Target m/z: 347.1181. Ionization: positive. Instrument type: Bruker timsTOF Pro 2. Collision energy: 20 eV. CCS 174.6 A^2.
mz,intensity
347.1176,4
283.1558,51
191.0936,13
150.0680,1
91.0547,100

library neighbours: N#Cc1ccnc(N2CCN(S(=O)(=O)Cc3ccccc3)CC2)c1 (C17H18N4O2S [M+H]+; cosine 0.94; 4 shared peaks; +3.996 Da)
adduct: [M+H]+
neutral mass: 346.1100
formula: C16H18N4O3S
diagnostic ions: 91.0547 = benzyl/tropylium
rdbe: 10
smiles: O=C(c1cnccn1)N1CCN(S(=O)(=O)Cc2ccccc2)CC1
